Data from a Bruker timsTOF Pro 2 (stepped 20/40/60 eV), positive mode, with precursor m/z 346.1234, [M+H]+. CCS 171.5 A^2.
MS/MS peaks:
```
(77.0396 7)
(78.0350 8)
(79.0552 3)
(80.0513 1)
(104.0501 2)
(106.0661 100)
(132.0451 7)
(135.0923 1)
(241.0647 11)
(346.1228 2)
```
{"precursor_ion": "C17H20N3O3S+", "fragments": "241.0647 C10H13N2O3S+, 106.0661 C7H8N+, 78.0350 C5H4N+", "diagnostic_ions": "77.0396 = phenyl", "formula": "C17H19N3O3S", "smiles": "CCN(C(C)c1cccnc1)S(=O)(=O)Cc1noc2ccccc12", "name": "1-(1,2-benzoxazol-3-yl)-N-ethyl-N-[1-(pyridin-3-yl)ethyl]methanesulfonamide"}
